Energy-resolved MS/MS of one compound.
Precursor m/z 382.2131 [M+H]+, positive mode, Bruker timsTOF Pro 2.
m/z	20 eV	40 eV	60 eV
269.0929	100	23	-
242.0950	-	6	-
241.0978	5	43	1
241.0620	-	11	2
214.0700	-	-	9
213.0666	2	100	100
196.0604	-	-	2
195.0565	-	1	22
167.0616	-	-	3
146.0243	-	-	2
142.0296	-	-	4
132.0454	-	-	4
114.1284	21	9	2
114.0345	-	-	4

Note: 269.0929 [C15H13N2O3+] is the top peak at low CE, replaced by 213.0666 [C12H9N2O2+] once the energy is high.
Formula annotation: C22H27N3O3. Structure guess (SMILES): CN(C(=O)c1ccccc1NC(=O)c1coc(C2CCC2)n1)C1CCCCC1.
